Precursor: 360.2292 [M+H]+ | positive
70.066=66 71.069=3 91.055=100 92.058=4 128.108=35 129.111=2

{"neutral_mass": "359.2209", "candidate_formulas": "C12H31ClFN7O2 (+2.1 ppm), C20H29N3O3 (+2.9 ppm), C18H31F2N3S (+3.5 ppm), C15H29F4N3O2 (+6.5 ppm), C15H27F2N7O (-7.2 ppm); 27 CHNOPSFCl formulas within 10 ppm", "formula": "C20H29N3O3", "fragments": "128.108 C7H14NO+; 91.055 C7H7+; 70.066 C4H8N+", "smiles": "c1ccccc1CC(=O)N1CCCC1C(=O)NCCNC(=O)C(C)(C)C", "instrument": "Bruker timsTOF Pro 2", "collision_energy": "60 eV"}
